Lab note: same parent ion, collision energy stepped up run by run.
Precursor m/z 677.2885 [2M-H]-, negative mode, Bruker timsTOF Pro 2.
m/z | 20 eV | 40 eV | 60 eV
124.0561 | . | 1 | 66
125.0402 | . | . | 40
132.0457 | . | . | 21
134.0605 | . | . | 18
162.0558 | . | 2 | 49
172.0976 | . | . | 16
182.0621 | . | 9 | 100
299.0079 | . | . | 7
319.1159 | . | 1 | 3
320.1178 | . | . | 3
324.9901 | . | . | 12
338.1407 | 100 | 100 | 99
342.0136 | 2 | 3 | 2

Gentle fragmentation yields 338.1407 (C17H21FNO5-) as the main ion, while stronger fragmentation makes 182.0621 (C9H9FNO2-) the main ion.
Q: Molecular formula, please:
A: C17H22FNO5
Q: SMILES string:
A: Cc1ccc(F)c(OCC(=O)NCC(C(=O)O)C2CCOCC2)c1
